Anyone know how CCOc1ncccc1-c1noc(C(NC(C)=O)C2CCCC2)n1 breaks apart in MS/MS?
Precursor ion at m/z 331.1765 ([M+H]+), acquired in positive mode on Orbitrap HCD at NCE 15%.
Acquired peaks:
strong (>30%): 140.1069 [C8H14NO+] 164.0818 [C8H10N3O+]
medium (5-30%): 331.1764 [C17H23N4O3+] 98.0964 [C6H12N+] 244.1083 [C13H14N3O2+] 136.0505 [C6H6N3O+] 168.1020
weak (<5%): 289.1662 [C15H21N4O2+] 164.0464 [C7H6N3O2+] 192.0768 [C9H10N3O2+] 303.1454 [C15H19N4O3+] 247.1444 261.1348 [C13H17N4O2+]
